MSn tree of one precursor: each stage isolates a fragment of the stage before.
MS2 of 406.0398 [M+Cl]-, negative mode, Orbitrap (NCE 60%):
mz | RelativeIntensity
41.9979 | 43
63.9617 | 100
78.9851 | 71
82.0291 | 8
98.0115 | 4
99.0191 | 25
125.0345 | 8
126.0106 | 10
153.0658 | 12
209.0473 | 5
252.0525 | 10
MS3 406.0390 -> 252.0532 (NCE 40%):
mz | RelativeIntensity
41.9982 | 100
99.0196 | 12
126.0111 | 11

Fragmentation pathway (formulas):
C15H18Cl2N3O4S- -(C4H7ClO2S)-> C11H11ClN3O2-
Neutral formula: C15H18ClN3O4S. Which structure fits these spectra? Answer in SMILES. c1c(Cl)cccc1N1CCN(CC(=O)NC2CCS(=O)(=O)C2)C1=O.
